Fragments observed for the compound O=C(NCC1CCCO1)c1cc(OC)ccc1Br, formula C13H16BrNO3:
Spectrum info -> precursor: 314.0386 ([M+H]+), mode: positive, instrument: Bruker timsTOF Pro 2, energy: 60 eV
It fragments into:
  Ion m/z      RA %       ion
-----------------------------
  75.0233         2     C6H3+
  76.0321         5     C6H4+
  77.0395         8     C6H5+
  78.0471        41     C6H6+
 108.0578         2    C7H8O+
 141.9420        15   C5H3Br+
 154.9496        39   C6H4Br+
 156.9653         5   C6H6Br+
 169.9366       100  C6H3BrO+
 182.9559         4
 184.9594        18  C7H6BrO+
 212.9556         8 C8H6BrO2+
